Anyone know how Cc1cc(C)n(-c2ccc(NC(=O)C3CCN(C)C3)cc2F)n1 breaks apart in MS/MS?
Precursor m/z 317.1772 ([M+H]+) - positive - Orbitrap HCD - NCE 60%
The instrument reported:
<mass_to_charge>42.034 44.049 69.033 82.065 84.081 94.065 112.075 206.109 218.109 232.088 256.124 260.119</mass_to_charge>
<ab>0.22 0.05 0.47 0.37 1.00 0.09 0.07 0.09 0.06 0.06 0.05 0.10</ab>
